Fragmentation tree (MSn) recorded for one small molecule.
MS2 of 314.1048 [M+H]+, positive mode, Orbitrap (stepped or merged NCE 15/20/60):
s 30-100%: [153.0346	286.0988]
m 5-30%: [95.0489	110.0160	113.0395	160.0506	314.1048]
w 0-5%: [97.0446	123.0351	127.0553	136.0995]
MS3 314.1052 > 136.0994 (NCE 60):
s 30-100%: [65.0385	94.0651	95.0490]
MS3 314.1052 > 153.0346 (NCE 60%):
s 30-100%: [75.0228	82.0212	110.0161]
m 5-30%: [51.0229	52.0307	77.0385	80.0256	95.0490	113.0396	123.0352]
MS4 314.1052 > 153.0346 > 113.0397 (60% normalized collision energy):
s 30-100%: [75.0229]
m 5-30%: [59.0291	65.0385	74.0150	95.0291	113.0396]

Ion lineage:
C15H13FN5O2+ -(C7H7N5)-> C8H6FO2+ -(C2O)-> C6H6FO+
- Which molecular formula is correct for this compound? C15H12FN5O2
- Deduced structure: COc1ccc(C(=O)Nc2cccc(-c3nn[nH]n3)c2)c(F)c1
